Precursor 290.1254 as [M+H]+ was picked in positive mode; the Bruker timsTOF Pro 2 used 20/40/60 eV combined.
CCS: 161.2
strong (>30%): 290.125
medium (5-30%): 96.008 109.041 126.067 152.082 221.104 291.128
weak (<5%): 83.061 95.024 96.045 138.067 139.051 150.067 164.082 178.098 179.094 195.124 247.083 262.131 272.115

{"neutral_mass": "289.1175", "precursor_ion": "C13H16N5O3+", "fragments": "152.082 C7H10N3O+; 126.067 C5H8N3O+; 109.041 C5H5N2O+", "formula": "C13H15N5O3", "rdbe": "9", "groups": "amide, methoxy, aniline nitrogen, piperazine, pyrimidine", "smiles": "c1cnc(N2CCN(C(=O)c3ccon3)CC2)nc1OC"}
